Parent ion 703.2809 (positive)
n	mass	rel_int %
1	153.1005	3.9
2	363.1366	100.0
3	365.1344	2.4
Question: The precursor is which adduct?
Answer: [2M+Na]+
Question: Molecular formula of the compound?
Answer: C16H24N2O4S
Question: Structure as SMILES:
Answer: CCN(CC(=O)N(C)C)C(=O)c1ccccc1S(=O)(=O)C(C)C
Question: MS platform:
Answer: Bruker timsTOF Pro 2
Question: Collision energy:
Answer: 40 eV
Question: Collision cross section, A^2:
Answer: 247.2
